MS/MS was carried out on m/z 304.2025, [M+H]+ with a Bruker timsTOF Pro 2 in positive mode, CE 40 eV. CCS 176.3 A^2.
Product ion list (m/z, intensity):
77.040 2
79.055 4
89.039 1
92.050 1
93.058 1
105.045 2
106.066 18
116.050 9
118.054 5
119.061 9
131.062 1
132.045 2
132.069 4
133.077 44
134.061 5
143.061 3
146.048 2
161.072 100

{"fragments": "161.072 C9H9N2O+, 133.077 C8H9N2+, 119.061 C7H7N2+", "formula": "C17H25N3O2", "rdbe": "7", "smiles": "c1(-c2ccc(C)o2)n[nH]cc1CNCC(O)C1CCCCC1"}
